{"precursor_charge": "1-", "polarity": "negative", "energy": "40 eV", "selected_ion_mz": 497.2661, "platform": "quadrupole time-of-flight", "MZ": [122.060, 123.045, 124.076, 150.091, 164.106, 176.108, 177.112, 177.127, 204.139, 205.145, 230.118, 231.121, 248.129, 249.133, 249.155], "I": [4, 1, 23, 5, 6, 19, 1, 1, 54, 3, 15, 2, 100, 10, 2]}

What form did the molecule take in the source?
[2M-H]-
Molecular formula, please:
C14H19NO3
The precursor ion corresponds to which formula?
C28H37N2O6-
Rings/DBs:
6
Which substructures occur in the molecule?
carboxylic acid; amide
Structure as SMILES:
C=C1CC(C)(C(=O)NC2CC2C2CC2C(=O)O)C1
